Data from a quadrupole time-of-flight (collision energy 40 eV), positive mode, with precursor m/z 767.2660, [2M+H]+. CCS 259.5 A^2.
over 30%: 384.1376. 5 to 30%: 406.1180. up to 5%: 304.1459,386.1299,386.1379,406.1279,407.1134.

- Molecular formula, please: C20H21N3O3S
